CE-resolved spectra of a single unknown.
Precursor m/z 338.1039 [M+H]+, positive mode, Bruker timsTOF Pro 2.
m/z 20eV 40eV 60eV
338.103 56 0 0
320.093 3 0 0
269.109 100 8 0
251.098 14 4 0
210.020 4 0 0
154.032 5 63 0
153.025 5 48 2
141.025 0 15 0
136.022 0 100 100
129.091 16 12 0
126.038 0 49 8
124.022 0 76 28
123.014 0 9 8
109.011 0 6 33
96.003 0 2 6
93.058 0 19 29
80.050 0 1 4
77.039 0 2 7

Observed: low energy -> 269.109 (C13H19NO3S+) base peak; high energy -> 136.022 (C7H6NS+) base peak.
Assigned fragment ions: 269.109 C13H19NO3S+; 251.098 C13H17NO2S+; 154.032 C7H8NOS+; 153.025 C7H7NOS+; 136.022 C7H6NS+; 129.091 C7H13O2+; 126.038 C6H8NS+; 124.022 C6H6NS+. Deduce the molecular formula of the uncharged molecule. C14H18F3NO3S. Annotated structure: O=S(c1ccccc1NCC1(CO)CCOCC1)C(F)(F)F.
